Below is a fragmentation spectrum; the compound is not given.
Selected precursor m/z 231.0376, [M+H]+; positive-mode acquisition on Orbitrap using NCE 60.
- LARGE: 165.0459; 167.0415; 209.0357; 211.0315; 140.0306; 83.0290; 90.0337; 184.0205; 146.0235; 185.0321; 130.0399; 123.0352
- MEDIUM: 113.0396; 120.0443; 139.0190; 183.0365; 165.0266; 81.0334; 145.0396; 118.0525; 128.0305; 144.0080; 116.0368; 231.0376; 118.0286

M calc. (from [M+H]+): 231.0376 - 1.0073 = 230.0303 Da
Against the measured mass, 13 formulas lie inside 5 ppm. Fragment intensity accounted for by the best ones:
C9H5F3N2O2 0.0 ppm, 85%
C10H9F2O2P -2.2 ppm, 23%
C12H7FN2S -4.7 ppm, 19%
No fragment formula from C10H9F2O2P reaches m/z 146.0235, yet C9H5F3N2O2 explains it as C8H4NO2+.
Assigned: C9H5F3N2O2; ppm error 0.0; rings + double bonds 7.
Product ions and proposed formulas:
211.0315 C9H5F2N2O2+, loss of hydrogen fluoride (FH)
185.0321 C8H4F3N2+, loss of formic acid (or H2O + CO) (CH2O2)
167.0415 C8H5F2N2+, loss of CHFO2
165.0459 C8H6FN2O+, loss of CF2O
146.0235 C8H4NO2+, loss of CH2F3N
Possible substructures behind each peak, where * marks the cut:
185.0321 *c1ccc2nc(C(F)(F)F)[nH]c2c1
Our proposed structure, O=C(O)c1ccc2nc(C(F)(F)F)[nH]c2c1, matches the formula C9H5F3N2O2.
Similar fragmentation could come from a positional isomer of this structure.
